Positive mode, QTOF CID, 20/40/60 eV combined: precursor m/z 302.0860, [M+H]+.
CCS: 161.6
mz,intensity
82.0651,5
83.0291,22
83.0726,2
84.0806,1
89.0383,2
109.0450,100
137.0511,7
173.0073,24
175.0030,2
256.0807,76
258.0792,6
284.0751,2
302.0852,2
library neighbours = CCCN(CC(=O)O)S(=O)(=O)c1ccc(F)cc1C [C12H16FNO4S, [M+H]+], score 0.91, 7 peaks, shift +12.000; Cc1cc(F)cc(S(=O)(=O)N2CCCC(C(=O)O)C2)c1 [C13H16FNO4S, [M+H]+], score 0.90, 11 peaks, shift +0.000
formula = C13H16FNO4S
neutral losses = CH2O2 (formic acid (or H2O + CO)) to 256.0807
rdbe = 6
groups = carboxylic acid; sulfonamide; benzene ring; pyrrolidine; aryl fluoride
smiles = Cc1cc(S(=O)(=O)N2CCC(C)(C(=O)O)C2)ccc1F
